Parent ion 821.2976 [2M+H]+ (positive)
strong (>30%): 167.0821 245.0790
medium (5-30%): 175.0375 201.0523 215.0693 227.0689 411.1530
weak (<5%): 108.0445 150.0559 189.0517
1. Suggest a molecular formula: C20H21F3N2O4
2. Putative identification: 3-(6-oxo-1,6-dihydropyridin-3-yl)-N-{4-[3-(trifluoromethoxy)phenyl]oxan-4-yl}propanamide
3. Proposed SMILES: O=C(CCc1ccc(=O)[nH]c1)NC1(c2cccc(OC(F)(F)F)c2)CCOCC1
4. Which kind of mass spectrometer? Bruker timsTOF Pro 2
5. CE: 60 eV
6. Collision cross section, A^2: 269.4
